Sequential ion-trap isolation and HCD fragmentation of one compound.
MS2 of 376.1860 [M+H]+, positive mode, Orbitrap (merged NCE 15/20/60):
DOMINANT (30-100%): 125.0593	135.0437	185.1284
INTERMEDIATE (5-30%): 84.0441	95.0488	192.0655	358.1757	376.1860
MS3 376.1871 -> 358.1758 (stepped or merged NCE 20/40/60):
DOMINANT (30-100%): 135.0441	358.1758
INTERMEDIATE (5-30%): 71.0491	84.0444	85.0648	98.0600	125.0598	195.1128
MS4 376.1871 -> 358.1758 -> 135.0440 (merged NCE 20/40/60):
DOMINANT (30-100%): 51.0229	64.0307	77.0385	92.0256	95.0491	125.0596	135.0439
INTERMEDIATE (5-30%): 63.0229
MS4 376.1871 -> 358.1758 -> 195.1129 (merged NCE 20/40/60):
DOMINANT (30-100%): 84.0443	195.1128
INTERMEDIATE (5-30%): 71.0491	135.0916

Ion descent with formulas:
C19H26N3O5+ -(H2O)-> C19H24N3O4+ -(C11H17N3O2)-> C8H7O2+
C19H26N3O5+ -(H2O)-> C19H24N3O4+ -(C9H9NO2)-> C10H15N2O2+
FORMULA: C19H25N3O5
SMILES: COc1cccc(C(=O)NCC(=O)NC2CCC(=O)NC2C2CCCO2)c1
NAME: 2-[(3-methoxyphenyl)formamido]-N-[6-oxo-2-(oxolan-2-yl)piperidin-3-yl]acetamide
